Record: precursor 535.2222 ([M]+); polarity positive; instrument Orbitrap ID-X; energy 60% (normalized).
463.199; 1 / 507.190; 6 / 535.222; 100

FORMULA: C33H31N2O5+
NEUTRAL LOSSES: C2H4 (ethylene) to 507.190
CLASS: Benzopyrans / 1-benzopyrans
SMILES: O=C(O)c1ccc(C2=c3cc4c5c(c3Oc3c2cc2c6c3CCCN6CCC2)CCC[N+]=5CCC4)c(C(=O)O)c1
